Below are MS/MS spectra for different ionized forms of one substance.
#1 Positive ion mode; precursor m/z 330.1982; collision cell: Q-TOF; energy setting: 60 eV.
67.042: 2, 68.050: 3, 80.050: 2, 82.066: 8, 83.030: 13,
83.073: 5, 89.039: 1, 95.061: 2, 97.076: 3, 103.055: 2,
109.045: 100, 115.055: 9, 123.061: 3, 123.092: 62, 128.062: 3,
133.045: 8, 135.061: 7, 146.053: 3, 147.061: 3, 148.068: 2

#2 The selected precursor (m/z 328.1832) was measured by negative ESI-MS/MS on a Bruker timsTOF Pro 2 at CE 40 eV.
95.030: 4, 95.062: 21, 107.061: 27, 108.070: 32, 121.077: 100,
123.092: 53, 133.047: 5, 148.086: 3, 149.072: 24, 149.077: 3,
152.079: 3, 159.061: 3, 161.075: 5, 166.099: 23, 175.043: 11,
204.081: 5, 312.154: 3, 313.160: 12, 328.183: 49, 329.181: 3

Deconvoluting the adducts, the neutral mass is 329.1909 from 330.1982 as [M+H]+; 329.1905 from 328.1832 as [M-H]-.
Q: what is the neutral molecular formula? C19H24FN3O. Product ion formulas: from the [M-H]- precursor, 149.072 C8H9N2O-, 123.092 C7H11N2-, 121.077 C7H9N2-, 108.070 C6H8N2-, 107.061 C6H7N2-. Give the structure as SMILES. Cc1n[nH]c(C)c1C(C)C(=O)NCC1(Cc2ccc(F)cc2)CC1.
